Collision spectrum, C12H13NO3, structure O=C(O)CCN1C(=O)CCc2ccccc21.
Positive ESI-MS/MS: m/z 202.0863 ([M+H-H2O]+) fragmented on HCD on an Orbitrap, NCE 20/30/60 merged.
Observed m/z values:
strong (>30%): 117.057 132.081 160.076
medium (5-30%): 55.018 115.054 130.065 148.075 202.086
